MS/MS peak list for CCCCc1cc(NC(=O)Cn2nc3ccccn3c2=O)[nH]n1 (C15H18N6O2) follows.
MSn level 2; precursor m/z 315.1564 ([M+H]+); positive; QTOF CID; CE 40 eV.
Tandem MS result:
30-100%: 78.0339 [C5H4N+], 148.0513 [C7H6N3O+], 150.1032 [C8H12N3+], 166.0983 [C8H12N3O+] | 5-30%: 95.0607 [C5H7N2+], 96.0584, 105.0452 [C6H5N2+], 110.0351 [C4H4N3O+], 122.0353 [C5H4N3O+], 136.0511 [C6H6N3O+], 140.1189 [C7H14N3+], 152.1187 [C8H14N3+] | 0-5%: 120.0323, 120.0559 [C6H6N3+], 121.0397 [C6H5N2O+], 221.1038
